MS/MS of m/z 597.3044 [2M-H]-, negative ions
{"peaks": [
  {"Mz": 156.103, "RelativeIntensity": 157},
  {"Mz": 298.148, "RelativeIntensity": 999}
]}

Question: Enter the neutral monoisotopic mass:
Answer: 299.1555
Question: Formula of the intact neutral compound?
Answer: C15H25NO3S
Question: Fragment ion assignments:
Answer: 298.148 C15H24NO3S-, 156.103 C8H14NO2-
Question: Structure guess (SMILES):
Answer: O=C(O)CCC1CCCN(C(=O)CC2CCSCC2)C1
Question: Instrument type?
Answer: Bruker timsTOF Pro 2
Question: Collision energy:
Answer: 40 eV
Question: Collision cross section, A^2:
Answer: 239.8
